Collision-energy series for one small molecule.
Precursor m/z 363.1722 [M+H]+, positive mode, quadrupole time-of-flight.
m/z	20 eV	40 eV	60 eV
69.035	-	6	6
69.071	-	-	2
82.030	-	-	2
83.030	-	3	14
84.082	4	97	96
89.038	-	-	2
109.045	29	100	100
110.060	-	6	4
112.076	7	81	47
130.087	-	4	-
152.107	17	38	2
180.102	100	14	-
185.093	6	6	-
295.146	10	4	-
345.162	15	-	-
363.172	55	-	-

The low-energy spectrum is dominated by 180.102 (C10H14NO2+), the high-energy spectrum by 109.045 (C7H6F+).
Which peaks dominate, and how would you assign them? 345.162 C19H22FN2O3+, 295.146 C15H20FN2O3+, 180.102 C10H14NO2+, 152.107 C9H14NO+, 112.076 C6H10NO+, 109.045 C7H6F+, 84.082 C5H10N+. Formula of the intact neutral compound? C19H23FN2O4. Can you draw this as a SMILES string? O=C(O)CN(Cc1ccc(F)cc1)C(=O)C1CCCN(C(=O)C2CC2)C1. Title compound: 2-[1-(1-cyclopropanecarbonylpiperidin-3-yl)-N-[(4-fluorophenyl)methyl]formamido]acetic acid.
